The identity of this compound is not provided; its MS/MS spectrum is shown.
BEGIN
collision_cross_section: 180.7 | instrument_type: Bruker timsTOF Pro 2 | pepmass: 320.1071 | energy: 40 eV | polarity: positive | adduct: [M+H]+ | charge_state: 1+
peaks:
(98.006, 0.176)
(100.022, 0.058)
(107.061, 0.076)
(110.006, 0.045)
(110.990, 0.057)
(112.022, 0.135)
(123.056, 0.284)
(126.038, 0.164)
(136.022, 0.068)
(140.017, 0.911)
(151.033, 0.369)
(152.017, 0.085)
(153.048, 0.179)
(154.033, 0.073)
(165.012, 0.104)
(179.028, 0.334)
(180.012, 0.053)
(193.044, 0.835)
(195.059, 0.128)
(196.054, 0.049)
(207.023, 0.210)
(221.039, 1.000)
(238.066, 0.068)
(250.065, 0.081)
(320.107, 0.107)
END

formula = C15H17N3O3S
smiles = Cc1nc(-c2c(C)noc2C)sc1C(=O)NC1C2COCC21
